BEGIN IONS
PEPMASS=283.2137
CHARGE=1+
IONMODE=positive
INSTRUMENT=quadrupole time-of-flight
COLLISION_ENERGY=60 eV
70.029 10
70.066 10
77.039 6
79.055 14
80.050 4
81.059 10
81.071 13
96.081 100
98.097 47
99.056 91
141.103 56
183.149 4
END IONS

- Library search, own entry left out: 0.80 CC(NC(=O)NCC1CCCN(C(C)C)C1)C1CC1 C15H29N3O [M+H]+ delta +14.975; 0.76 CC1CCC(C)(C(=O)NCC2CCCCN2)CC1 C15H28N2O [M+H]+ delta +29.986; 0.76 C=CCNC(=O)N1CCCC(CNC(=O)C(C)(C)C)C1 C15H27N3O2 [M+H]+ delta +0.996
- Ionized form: [M+H]+
- Assigned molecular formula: C14H26N4O2
- Fragment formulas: 141.103 C7H13N2O+; 99.056 C4H7N2O+; 98.097 C6H12N+; 96.081 C6H10N+; 79.055 C6H7+
- Any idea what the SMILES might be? CC(C)N1CCCC(CNC(=O)N2CCNC(=O)C2)C1
